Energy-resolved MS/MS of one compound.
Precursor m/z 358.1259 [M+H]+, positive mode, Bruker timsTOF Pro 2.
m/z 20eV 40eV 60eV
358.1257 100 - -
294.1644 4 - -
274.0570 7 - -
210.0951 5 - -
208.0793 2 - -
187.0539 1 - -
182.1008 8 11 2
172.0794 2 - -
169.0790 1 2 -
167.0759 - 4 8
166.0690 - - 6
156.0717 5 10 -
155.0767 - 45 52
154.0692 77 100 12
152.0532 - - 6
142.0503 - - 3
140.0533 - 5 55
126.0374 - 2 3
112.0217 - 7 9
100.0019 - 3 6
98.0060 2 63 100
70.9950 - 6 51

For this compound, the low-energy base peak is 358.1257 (C15H24N3O3S2+) and the high-energy base peak is 98.0060 (C4H4NS+).
1. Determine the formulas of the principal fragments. 155.0767 C8H13NS+, 154.0692 C8H12NS+, 140.0533 C7H10NS+, 98.0060 C4H4NS+, 70.9950 C3H3S+
2. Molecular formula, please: C15H23N3O3S2
3. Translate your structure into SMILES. CC(C)c1noc(C(C)S(=O)(=O)Cc2csc(C(C)(C)C)n2)n1
4. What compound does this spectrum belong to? 5-{1-[(2-tert-butyl-1,3-thiazol-4-yl)methanesulfonyl]ethyl}-3-(propan-2-yl)-1,2,4-oxadiazole
